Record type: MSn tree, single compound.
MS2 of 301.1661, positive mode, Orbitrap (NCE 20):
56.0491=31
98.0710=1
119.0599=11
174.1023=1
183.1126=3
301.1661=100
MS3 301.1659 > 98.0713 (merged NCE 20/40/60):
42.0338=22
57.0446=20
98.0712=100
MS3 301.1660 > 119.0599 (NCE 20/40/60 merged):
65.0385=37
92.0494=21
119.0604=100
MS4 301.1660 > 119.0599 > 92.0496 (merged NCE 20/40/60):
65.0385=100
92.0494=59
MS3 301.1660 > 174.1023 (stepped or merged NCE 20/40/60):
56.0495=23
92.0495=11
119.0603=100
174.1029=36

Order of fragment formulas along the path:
C16H21N4O2+ -(C9H14N2O2)-> C7H7N2+ -(CHN)-> C6H6N+
C16H21N4O2+ -(C6H9NO2)-> C10H12N3+
Adduct: [M+H]+
Formula: C16H20N4O2
Smiles: O=C(NC1CCOCC1)N1CC(n2cnc3ccccc32)C1
